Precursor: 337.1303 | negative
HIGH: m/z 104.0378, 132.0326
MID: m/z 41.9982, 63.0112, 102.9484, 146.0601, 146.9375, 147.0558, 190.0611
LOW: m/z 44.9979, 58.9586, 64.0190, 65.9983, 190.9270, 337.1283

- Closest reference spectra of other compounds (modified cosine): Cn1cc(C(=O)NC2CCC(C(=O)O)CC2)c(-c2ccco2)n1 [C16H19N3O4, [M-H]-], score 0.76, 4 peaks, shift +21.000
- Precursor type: [M-H]-
- Neutral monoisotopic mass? 338.1379
- Candidate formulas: C16H20F2N4S (-0.3 ppm), C18H18N4O3 (-0.9 ppm), C13H19ClN8O (+1.6 ppm); 27 CHNOPSFCl formulas within 5 ppm
- Give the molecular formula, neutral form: C18H18N4O3
- Proposed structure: c1ccccc1CC(NC(=O)c1cnn2ccc(OC)cc12)C(N)=O
- MS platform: Orbitrap ID-X, MSn scans merged into one pseudo-MS2
- Energy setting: merged NCE 20/30/40/60
